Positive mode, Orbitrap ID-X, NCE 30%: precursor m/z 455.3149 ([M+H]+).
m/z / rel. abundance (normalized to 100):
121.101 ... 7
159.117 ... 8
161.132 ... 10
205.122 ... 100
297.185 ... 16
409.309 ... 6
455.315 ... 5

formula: C29H42O4
name: Antcin A
smiles: C=C(CCC(C)C1CCC2C3=C(C(=O)CC21C)C1(C)CCC(=O)C(C)C1CC3)C(C)C(=O)O
